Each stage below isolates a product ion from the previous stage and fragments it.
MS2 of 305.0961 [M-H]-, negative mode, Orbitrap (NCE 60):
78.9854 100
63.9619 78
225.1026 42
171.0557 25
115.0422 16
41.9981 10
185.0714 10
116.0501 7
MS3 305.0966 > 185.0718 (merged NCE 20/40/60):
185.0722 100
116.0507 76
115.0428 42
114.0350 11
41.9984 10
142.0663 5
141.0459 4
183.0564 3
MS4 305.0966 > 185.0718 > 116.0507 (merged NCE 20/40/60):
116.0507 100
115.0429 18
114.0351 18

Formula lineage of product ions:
C15H17N2O3S- -(C4H8O2S)-> C11H9N2O- -(C3H3NO)-> C8H6N-
1. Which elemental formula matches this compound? C15H18N2O3S
2. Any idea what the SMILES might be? CS(=O)(=O)C1CCCN(C(=O)c2ccc3cc[nH]c3c2)C1
